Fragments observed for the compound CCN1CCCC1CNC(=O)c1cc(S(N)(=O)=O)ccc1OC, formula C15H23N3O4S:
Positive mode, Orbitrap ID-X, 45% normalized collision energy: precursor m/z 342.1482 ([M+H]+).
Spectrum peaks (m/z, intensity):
{58.065, 18},
{84.080, 10},
{98.096, 9},
{112.112, 100},
{214.017, 27},
{342.149, 3}
